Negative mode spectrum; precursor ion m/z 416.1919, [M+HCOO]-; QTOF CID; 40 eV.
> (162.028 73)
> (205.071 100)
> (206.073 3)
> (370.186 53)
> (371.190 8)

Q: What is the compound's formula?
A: C17H24F3N5O
Q: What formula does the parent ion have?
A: C18H25F3N5O3-
Q: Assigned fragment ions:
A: 370.186 C17H23F3N5O-; 205.071 C7H8F3N4-; 162.028 C5H3F3N3-
Q: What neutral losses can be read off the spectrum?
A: CH2O2 (formic acid from the adduct) to 370.186
Q: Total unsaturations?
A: 7
Q: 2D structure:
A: NC1C2CCCC1CC(C(=O)NCCNc1nccc(C(F)(F)F)n1)C2
